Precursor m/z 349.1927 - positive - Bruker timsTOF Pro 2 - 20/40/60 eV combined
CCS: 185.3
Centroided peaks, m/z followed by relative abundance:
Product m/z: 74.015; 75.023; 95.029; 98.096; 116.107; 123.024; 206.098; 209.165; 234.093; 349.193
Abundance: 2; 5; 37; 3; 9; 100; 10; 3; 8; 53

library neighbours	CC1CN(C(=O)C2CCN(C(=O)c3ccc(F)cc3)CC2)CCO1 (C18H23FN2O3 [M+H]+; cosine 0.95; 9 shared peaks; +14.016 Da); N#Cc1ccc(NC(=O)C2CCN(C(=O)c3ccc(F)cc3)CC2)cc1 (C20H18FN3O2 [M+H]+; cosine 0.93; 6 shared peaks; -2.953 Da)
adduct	[M+H]+
formula	C19H25FN2O3
fragments	206.098 C12H13FNO+; 123.024 C7H4FO+; 95.029 C6H4F+
smiles	CC1CN(C(=O)C2CCN(C(=O)c3ccc(F)cc3)CC2)CC(C)O1
name	4-[1-(4-fluorobenzoyl)piperidine-4-carbonyl]-2,6-dimethylmorpholine
